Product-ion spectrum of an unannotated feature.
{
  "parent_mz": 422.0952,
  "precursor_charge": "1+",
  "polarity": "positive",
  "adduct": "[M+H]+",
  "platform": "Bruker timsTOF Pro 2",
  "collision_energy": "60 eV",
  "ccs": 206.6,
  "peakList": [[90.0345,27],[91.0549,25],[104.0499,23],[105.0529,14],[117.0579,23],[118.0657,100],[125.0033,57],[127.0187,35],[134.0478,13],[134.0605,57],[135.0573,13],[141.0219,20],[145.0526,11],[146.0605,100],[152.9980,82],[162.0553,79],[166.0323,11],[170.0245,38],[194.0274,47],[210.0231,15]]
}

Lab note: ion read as [M+H]+, so M = 422.0952 - 1.0073 = 421.0879 Da.
10 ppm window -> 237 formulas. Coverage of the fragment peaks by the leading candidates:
C17H19N5O4S2 +0.2 ppm, 100%
C17H11N9O5 -0.9 ppm, 100%
C22H13F2N3O4 +1.2 ppm, 100%
C25H15N3O2S -1.4 ppm, 100%
C19H20ClN3O4S +3.8 ppm, 100%
Coverage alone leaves C19H20ClN3O4S and C17H11N9O5 tied. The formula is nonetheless C19H20ClN3O4S (+3.8 ppm, RDBE 11).
Peak-by-peak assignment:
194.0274 C9H8NO2S+, loss of C10H13ClN2O2
146.0605 C9H8NO+, loss of C10H13ClN2O3S
134.0605 C8H8NO+, loss of C11H13ClN2O3S
127.0187 C9H3O+, loss of C10H18ClN3O3S
118.0657 C8H8N+, loss of C11H13ClN2O4S
91.0549 C7H7+, loss of C12H14ClN3O4S; benzyl/tropylium
90.0345 C6H4N+, loss of C13H17ClN2O4S
Pretty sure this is 4-chloro-3-(2-oxo-1,2,3,4-tetrahydroquinoline-6-sulfonamido)-N-(propan-2-yl)benzamide, C19H20ClN3O4S, SMILES CC(C)NC(=O)c1ccc(Cl)c(NS(=O)(=O)c2ccc3c(c2)CCC(=O)N3)c1.
